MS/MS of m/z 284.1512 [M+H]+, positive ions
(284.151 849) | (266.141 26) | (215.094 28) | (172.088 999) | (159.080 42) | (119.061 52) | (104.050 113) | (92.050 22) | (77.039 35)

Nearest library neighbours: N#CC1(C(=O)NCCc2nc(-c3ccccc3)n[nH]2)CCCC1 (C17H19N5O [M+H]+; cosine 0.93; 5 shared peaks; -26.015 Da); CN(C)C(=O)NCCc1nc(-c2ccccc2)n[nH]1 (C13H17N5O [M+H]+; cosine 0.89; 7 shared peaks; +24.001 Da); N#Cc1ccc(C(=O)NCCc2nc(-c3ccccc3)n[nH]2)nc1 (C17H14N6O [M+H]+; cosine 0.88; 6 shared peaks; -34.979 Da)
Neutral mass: 283.1433
Formula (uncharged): C15H17N5O
Which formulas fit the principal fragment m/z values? 172.088 C10H10N3+, 119.061 C7H7N2+, 77.039 C6H5+
Motif-indicating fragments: 77.039 = phenyl
Structure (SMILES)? CC(C)(C#N)C(=O)NCCc1nc(-c2ccccc2)n[nH]1
MS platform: Bruker timsTOF Pro 2
Collision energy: 20/40/60 eV combined
CCS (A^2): 169.2
